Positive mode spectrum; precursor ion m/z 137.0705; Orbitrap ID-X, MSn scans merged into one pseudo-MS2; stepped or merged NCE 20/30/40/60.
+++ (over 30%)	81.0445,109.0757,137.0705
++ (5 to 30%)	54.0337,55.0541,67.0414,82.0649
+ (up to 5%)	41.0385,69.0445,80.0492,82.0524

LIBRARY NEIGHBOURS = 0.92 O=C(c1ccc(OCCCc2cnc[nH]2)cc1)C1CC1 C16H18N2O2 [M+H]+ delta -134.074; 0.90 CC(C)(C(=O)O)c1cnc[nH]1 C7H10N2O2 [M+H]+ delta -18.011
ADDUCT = [M+H-H2O]+
NEUTRAL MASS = 154.0742
CANDIDATE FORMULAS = C7H10N2O2 (-2.9 ppm)
FORMULA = C7H10N2O2
FRAGMENTS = 109.0757 C6H9N2+; 81.0445 C4H5N2+; 55.0541 C4H7+
SMILES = CC(Cc1cnc[nH]1)C(=O)O
NAME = 3-(1H-imidazol-4-yl)-2-methylpropanoic acid
